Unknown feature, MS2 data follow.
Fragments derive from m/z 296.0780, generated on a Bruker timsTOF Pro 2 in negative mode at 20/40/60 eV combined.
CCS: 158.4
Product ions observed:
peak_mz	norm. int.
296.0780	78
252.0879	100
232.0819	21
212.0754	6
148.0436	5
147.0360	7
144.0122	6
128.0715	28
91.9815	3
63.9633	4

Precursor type [M-H]-; M(neutral) = 296.0780 + 1.0073 = 297.0853 Da.
Elemental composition C11H17F2NO4S (+2.2 ppm, RDBE 3), picked from 37 formulas within 10 ppm.
Interpretation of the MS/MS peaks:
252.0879 C10H16F2NO2S-, loss of carbon dioxide (CO2)
212.0754 C10H14NO2S-, loss of CH2F2O2
147.0360 C5H9NO2S-, loss of C6H7F2O2
144.0122 C5H6NO2S-, loss of C6H10F2O2
128.0715 C6H10NO2-, loss of C5H6F2O2S
Candidate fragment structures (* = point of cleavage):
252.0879 *C1CCCN(S(=O)(=O)CC2CC(F)(F)C2)C1
147.0360 *C1CCCN(S(*)(=O)=O)C1
144.0122 *C1CCCN(S(*)(=O)=O)C1
128.0715 *N1CCCC(C(=O)O)C1
Identified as O=C(O)C1CCCN(S(=O)(=O)CC2CC(F)(F)C2)C1 (molecular formula C11H17F2NO4S).
